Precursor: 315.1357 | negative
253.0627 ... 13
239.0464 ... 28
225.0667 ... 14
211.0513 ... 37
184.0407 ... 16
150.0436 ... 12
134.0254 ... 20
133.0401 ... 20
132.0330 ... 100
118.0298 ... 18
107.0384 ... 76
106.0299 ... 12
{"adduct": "[M-H]-", "candidate_formulas": "C17H20N2O4 (+2.1 ppm), C12H21ClN6O2 (+4.8 ppm), C12H26F2N2OS2 (-7.9 ppm); 46 CHNOPSFCl formulas within 10 ppm", "formula": "C17H20N2O4", "fragments": "211.0513 C12H7N2O2-; 132.0330 C7H4N2O-; 107.0384 C6H5NO-", "rdbe": "9", "groups": "amide; benzene ring; furan", "smiles": "CCCc1occc1C(=O)Nc1ccc(OCC)cc1C(N)=O", "instrument": "Bruker timsTOF Pro 2", "collision_energy": "60 eV", "ccs": "181.1"}
